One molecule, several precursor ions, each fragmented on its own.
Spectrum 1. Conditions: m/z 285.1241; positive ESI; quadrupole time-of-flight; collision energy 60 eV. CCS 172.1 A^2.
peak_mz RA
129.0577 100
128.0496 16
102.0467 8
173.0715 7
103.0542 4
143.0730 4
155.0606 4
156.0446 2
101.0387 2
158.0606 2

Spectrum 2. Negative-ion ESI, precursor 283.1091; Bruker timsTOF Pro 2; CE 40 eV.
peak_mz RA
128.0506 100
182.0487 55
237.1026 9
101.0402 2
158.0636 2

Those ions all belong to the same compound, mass 284.1168 from 285.1241 as [M+H]+; 284.1164 from 283.1091 as [M-H]-.
Q: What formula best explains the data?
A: C16H16N2O3
Q: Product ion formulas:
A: from the [M+H]+ precursor, 173.0715 C10H9N2O+, 155.0606 C10H7N2+, 129.0577 C9H7N+, 128.0496 C9H6N+
Q: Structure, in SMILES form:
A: O=C(NC(CC1CC1)C(=O)O)c1cccc2cnccc12
Q: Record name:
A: 3-cyclopropyl-2-[(isoquinolin-5-yl)formamido]propanoic acid
